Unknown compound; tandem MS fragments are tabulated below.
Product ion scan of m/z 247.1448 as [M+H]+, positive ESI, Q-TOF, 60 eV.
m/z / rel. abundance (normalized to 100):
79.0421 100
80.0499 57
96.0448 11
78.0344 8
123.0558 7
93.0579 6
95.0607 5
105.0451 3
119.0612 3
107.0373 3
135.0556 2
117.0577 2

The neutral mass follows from [M+H]+ as 247.1448 - 1.0073 = 246.1375 Da.
Even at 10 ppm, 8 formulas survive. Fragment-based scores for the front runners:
C11H19FN2O3 -1.8 ppm, 86%
C14H18N2O2 +2.8 ppm, 100%
C9H19ClN6 +6.3 ppm, 87%
C7H15FN8O +9.1 ppm, 96%
Going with C14H18N2O2 here - most fragments fit it, +2.8 ppm off, RDBE 7.
Major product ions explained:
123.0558 C6H7N2O+, loss of C8H12O
96.0448 C5H6NO+, loss of C9H13NO
95.0607 C5H7N2+, loss of C9H12O2
93.0579 C6H7N+, loss of C8H12NO2
80.0499 C5H6N+, loss of C9H13NO2
79.0421 C5H5N+, loss of C9H14NO2
78.0344 C5H4N+, loss of C9H15NO2
Here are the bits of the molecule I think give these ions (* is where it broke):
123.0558 *NC(=O)c1ccncc1
96.0448 *NCC1CCOC1*
80.0499 *c1ccncc1
79.0421 *c1ccncc1
Note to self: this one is C=C(C)C1OCCC1CNC(=O)c1ccncc1, C14H18N2O2.
